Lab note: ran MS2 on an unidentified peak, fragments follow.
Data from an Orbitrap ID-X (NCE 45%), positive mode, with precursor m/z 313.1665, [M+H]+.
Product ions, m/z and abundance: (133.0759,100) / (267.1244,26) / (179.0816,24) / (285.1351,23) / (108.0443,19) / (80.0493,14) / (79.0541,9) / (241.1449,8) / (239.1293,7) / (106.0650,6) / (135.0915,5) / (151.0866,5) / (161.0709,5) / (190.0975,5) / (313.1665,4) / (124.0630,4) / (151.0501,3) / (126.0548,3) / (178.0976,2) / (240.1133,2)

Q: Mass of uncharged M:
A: 312.1586
Q: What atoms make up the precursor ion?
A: C17H21N4O2+
Q: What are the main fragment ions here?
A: 267.1244 C15H15N4O+; 179.0816 C9H11N2O2+; 133.0759 C8H9N2+
Q: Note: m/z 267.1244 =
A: C15H15N4O+
Q: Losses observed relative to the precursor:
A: C2H6O (ethanol) to 267.1244
Q: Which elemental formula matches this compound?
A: C17H20N4O2
Q: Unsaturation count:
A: 10
Q: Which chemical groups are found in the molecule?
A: amide; pyridine; pyrimidine
Q: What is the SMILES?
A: C(C)Oc1cc(CNC(=O)c2ncnc3c2CCCC3)ccn1
